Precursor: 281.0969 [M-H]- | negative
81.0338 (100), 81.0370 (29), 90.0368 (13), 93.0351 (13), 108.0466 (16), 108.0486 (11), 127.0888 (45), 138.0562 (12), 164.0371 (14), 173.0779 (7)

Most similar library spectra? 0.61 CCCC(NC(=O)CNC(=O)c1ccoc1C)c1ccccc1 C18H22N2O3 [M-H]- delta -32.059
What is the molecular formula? C13H18N2O3S
Structure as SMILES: Cc1occc1C(=O)NCC(=O)NC1CCSCC1
Which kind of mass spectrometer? Bruker timsTOF Pro 2
Collision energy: 60 eV
Collision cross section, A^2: 166.3
